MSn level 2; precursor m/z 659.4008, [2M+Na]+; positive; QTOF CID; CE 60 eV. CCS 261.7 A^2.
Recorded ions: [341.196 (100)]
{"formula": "C17H26N4O2", "rdbe": "7"}
